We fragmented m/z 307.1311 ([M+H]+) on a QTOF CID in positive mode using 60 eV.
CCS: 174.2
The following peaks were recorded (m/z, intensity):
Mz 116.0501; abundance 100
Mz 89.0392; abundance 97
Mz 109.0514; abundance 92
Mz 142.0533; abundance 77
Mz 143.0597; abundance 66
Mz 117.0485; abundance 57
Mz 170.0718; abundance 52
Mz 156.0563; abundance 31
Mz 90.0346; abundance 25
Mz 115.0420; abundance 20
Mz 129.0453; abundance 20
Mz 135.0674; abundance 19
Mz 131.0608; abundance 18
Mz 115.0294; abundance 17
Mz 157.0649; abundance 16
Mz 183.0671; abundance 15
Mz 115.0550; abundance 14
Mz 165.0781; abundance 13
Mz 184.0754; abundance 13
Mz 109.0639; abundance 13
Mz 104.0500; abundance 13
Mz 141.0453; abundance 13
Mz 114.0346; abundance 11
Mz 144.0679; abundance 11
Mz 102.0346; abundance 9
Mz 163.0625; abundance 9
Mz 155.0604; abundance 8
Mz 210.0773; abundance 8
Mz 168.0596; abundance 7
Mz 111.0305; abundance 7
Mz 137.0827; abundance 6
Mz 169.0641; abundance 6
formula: C16H14N6O
fragments: 165.0781 C7H9N4O+, 144.0679 C9H8N2+, 143.0597 C9H7N2+, 142.0533 C9H6N2+, 141.0453 C9H5N2+, 135.0674 C6H7N4+, 131.0608 C8H7N2+, 129.0453 C8H5N2+
groups: benzene ring, pyrazole, pyrimidine
smiles: c1ccn(-c2ccc(Oc3c(C)c(C)nc4ncnn34)cc2)n1
